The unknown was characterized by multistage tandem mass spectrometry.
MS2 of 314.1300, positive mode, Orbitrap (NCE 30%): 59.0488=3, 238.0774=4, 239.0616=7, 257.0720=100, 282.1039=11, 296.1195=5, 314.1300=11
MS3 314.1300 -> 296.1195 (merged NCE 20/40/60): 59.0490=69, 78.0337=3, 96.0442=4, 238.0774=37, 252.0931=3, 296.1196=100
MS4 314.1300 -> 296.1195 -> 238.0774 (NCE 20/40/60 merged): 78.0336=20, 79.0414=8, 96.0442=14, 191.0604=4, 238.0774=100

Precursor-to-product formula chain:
C17H17FN3O2+ -(H2O)-> C17H15FN3O+ -(C3H6O)-> C14H9FN3+
ADDUCT: [M+H]+
FORMULA: C17H16FN3O2
SMILES: COCCNC(=O)c1nc2ccccn2c1-c1ccc(F)cc1
